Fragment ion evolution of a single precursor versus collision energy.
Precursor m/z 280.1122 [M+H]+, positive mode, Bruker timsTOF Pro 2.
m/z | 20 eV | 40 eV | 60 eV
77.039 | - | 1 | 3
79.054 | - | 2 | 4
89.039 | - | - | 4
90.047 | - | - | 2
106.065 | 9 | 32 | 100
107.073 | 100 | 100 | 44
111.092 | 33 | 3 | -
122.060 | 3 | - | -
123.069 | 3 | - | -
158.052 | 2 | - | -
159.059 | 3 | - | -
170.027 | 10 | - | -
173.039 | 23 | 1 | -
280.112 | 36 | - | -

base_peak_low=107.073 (C7H9N+); base_peak_high=106.065 (C7H8N+)
Fragments	173.039 C6H9N2O2S+; 111.092 C6H11N2+; 107.073 C7H9N+; 106.065 C7H8N+
Formula	C13H17N3O2S
Smiles	CCCn1cnc(S(=O)(=O)Nc2cccc(C)c2)c1
